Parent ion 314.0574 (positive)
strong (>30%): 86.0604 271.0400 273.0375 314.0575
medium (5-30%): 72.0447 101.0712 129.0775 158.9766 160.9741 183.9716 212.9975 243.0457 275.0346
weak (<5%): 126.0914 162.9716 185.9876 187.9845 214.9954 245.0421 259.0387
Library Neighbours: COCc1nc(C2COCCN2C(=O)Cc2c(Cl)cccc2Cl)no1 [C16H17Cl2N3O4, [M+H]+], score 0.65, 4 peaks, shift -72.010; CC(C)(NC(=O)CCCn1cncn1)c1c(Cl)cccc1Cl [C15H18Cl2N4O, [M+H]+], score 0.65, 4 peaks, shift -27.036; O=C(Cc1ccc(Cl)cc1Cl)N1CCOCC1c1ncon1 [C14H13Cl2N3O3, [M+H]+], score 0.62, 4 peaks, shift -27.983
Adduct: [M+H]+
Neutral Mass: 313.0497
Formula: C12H13Cl2N5O
Fragments: 158.9766 C7H5Cl2+; 86.0604 C4H8NO+; 72.0447 C3H6NO+
Rdbe: 8
Smiles: CCNC(=O)Cn1nnc(Cc2ccc(Cl)c(Cl)c2)n1
Name: 2-{5-[(3,4-dichlorophenyl)methyl]-2H-1,2,3,4-tetrazol-2-yl}-N-ethylacetamide
Instrument: Bruker timsTOF Pro 2
Collision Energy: 20 eV
Ccs: 173.4
